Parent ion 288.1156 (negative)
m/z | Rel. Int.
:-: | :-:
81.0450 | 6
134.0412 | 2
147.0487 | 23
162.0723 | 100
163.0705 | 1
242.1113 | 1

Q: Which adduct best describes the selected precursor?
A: [M-H]-
Q: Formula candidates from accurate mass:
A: C7H18ClF2N7O (-0.2 ppm), C15H16FN3O2 (+0.8 ppm), C10H16F5N3O (+5.3 ppm), C10H19N5O3S (+7.0 ppm), C8H21F2N5S2 (+7.7 ppm); 26 CHNOPSFCl formulas within 10 ppm
Q: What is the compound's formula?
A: C15H16FN3O2
Q: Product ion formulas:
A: 162.0723 C10H9FN-; 147.0487 C9H6FN-; 81.0450 C4H5N2-
Q: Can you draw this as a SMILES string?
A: Cn1ccnc1CN1CC(C(=O)O)Cc2cc(F)ccc21
Q: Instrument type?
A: Bruker timsTOF Pro 2
Q: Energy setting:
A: 40 eV
Q: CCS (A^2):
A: 174.8
